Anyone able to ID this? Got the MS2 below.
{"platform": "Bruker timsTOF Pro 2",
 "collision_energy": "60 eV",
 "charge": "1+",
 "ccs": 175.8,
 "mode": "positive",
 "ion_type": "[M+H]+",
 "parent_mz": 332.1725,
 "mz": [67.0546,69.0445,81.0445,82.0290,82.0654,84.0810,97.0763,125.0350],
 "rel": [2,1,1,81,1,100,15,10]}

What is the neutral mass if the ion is [M+H]+? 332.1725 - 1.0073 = 331.1652 Da.
Searched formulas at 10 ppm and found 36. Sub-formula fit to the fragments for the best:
C13H22FN5O4 -1.1 ppm, 100%
C16H21N5O3 +2.4 ppm, 100%
C14H26N3O4P -2.6 ppm, 100%
C15H26ClN3O3 -3.2 ppm, 100%
C11H22ClN9O +5.0 ppm, 100%
Tie-break: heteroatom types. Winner C16H21N5O3 (+2.4 ppm, RDBE 9); runner-up C13H22FN5O4 needs more element kinds.
Interpretation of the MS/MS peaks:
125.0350 C5H5N2O2+, loss of C11H17N3O
97.0763 C5H9N2+, loss of C11H13N3O3
84.0810 C5H10N+, loss of C11H12N4O3; tetrahydropyridinium (piperidine type)
82.0290 C4H4NO+, loss of C12H18N4O2
Result: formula C16H21N5O3, SMILES n1(CC(=O)N2CCCC(n3ccnc3CC)C2)ccc(=O)[nH]c1=O
